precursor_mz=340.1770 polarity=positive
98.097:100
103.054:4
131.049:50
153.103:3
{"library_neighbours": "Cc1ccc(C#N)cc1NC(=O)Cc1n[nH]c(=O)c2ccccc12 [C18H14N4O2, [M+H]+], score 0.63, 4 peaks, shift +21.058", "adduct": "[M+H]+", "formula": "C18H21N5O2", "fragments": "131.049 C9H7O+, 103.054 C8H7+, 98.097 C6H12N+", "name": "N-[(1-benzofuran-3-yl)methyl]-4-[(4H-1,2,4-triazol-4-yl)methyl]piperidine-1-carboxamide", "smiles": "O=C(NCc1coc2ccccc12)N1CCC(Cn2cnnc2)CC1", "instrument": "Bruker timsTOF Pro 2", "collision_energy": "40 eV", "ccs": "170.2"}
